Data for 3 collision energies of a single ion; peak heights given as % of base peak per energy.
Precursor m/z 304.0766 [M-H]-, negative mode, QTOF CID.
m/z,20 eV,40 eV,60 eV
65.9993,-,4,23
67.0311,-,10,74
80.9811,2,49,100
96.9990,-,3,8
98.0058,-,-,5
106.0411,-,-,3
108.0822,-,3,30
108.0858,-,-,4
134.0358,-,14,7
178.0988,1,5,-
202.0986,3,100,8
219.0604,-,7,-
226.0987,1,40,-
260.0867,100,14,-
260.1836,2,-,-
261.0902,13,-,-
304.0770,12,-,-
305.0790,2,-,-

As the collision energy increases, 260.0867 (C13H14N3OS-) gives way to 80.9811 (C4HS-) as the dominant ion.
fragments	260.0867 C13H14N3OS-; 134.0358 C6H4N3O-; 80.9811 C4HS-; 67.0311 C3H3N2-
formula	C14H15N3O3S
name	5-(1-cyclopentyl-1H-pyrazole-5-amido)thiophene-3-carboxylic acid
smiles	c1(NC(=O)c2ccnn2C2CCCC2)cc(C(=O)O)cs1
